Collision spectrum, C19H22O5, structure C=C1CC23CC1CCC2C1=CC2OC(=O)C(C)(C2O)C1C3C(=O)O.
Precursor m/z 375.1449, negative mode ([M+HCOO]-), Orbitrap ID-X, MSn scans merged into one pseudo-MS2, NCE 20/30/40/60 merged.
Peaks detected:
**below 5%** 179.086 [C14H11-] 193.102 [C15H13-] 329.137 [C19H21O5-]
**5-30%** 155.086 [C12H11-] 221.133 [C17H17-] 237.127 [C17H17O-] 267.137 [C18H19O2-]
**above 30% of base peak** 223.148 [C17H19-]
